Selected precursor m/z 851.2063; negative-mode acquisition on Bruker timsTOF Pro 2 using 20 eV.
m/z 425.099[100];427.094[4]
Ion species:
[2M-H]-
Chemical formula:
C19H20F2N2O5S
The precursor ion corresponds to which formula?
C38H39F4N4O10S2-
RDB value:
10
